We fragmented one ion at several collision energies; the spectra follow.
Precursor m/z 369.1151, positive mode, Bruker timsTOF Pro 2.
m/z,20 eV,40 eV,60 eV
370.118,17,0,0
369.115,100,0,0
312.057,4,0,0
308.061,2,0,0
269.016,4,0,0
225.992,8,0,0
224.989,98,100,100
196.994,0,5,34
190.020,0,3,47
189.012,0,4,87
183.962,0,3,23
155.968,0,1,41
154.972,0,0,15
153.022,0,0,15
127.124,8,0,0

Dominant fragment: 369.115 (C16H22ClN4O2S+) at low energy, 224.989 (C9H6ClN2OS+) at high energy.
Question: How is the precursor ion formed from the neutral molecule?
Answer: [M+H]+
Question: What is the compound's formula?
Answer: C16H21ClN4O2S
Question: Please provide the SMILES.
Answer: CC1CN(C(=O)c2cn(C)nc2-c2ccc(Cl)s2)CCN1CCO
